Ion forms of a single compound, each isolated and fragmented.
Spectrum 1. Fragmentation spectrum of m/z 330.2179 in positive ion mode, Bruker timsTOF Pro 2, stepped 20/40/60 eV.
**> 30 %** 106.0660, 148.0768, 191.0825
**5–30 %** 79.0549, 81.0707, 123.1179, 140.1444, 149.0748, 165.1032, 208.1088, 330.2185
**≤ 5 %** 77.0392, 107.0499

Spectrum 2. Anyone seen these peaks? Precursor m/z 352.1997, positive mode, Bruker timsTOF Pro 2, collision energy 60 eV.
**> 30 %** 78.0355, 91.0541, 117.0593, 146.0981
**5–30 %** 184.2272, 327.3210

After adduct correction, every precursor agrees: 329.2106 from 330.2179 as [M+H]+; 329.2105 from 352.1997 as [M+Na]+.
{"formula": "C19H27N3O2", "fragments": "from the [M+H]+ precursor, 191.0825 C10H11N2O2+; 165.1032 C9H13N2O+; 148.0768 C9H10NO+; 106.0660 C7H8N+; 81.0707 C6H9+", "smiles": "CC(=O)Nc1cccc(CNC(=O)NC(C)C2CC3CCC2C3)c1"}
